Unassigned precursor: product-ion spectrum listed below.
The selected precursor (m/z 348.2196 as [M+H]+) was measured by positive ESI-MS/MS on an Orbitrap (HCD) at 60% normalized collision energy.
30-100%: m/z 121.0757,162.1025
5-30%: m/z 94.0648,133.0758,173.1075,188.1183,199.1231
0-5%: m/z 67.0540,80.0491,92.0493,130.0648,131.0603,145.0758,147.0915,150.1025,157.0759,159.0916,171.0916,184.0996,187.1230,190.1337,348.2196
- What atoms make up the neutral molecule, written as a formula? C21H25N5
- Candidate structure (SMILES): n1c(C)nc2c(c1N1CC(n3c(C(C)C)nc4ccccc43)C1)CCC2
